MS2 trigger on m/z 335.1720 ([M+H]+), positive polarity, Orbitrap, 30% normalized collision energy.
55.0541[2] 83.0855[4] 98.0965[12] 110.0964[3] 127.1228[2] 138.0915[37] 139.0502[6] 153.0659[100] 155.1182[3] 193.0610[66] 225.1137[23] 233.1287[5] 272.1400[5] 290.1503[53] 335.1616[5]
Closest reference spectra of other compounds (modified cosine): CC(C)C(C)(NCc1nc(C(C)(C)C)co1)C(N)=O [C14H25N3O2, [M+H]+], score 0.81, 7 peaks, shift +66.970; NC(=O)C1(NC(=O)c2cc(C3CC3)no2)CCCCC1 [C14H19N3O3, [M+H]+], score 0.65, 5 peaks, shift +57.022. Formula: C16H22N4O4. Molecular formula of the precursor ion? C16H23N4O4+. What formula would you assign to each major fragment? 290.1503 C15H20N3O3+, 193.0610 C9H9N2O3+, 153.0659 C7H9N2O2+, 138.0915 C8H12NO+, 98.0965 C6H12N+. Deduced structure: COC(=O)c1cccc(NC(=O)CNC2(C(N)=O)CCCCC2)n1. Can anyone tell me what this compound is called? methyl 6-{2-[(1-carbamoylcyclohexyl)amino]acetamido}pyridine-2-carboxylate.
